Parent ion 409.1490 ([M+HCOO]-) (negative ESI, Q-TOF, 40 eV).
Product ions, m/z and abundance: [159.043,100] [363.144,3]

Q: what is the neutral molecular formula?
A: C18H19F3N4O
Q: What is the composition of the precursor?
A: C19H20F3N4O3-
Q: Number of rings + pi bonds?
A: 10
Q: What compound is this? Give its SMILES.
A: O=C(Cc1ccc(C(F)(F)F)cc1)NC1CCN(c2ncccn2)CC1
